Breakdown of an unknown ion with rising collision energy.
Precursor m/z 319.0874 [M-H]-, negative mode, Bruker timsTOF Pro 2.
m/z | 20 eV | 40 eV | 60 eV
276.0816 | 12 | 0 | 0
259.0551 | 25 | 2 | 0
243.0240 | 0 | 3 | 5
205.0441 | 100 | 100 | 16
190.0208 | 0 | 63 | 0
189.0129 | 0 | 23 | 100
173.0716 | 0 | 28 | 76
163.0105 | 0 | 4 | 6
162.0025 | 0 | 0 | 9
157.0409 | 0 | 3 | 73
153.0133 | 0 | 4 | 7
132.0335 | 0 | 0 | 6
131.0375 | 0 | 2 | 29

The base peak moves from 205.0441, C10H9N2OS-, at the lowest energy to 189.0129, C9H5N2OS-, at the highest.
Product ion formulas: 276.0816 C13H14N3O2S-; 259.0551 C13H11N2O2S-; 205.0441 C10H9N2OS-; 190.0208 C9H6N2OS-; 189.0129 C9H5N2OS-; 157.0409 C9H5N2O-. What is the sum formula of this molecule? C14H16N4O3S. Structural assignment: COc1cccc(-n2ccnc2SCCC(=O)NC(N)=O)c1. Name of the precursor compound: (3-{[1-(3-methoxyphenyl)-1H-imidazol-2-yl]sulfanyl}propanoyl)urea.
